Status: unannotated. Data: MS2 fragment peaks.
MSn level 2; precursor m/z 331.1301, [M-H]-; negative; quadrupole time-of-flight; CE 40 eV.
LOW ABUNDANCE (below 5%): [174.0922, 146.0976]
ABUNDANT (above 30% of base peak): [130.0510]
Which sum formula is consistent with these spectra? C17H20N2O5. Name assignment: 4-[1-(4-methylphenyl)-2-oxopyrrolidine-3-carbonyl]morpholine-2-carboxylic acid. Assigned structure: Cc1ccc(N2CCC(C(=O)N3CCOC(C(=O)O)C3)C2=O)cc1.
